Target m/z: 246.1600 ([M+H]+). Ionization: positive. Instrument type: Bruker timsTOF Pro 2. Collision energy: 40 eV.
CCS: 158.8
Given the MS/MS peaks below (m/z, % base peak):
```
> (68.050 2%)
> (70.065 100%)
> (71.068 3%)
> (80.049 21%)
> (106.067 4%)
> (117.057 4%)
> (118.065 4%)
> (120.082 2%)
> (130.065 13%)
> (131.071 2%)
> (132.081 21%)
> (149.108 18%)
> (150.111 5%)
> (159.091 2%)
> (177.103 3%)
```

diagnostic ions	70.065 = pyrrolinium (proline/pyrrolidine immonium)
formula	C14H19N3O
rdbe	7
groups	amide, secondary amine, pyridine, pyrrolidine
smiles	O=C(C1CCCN1)N1CCCC1c1cccnc1
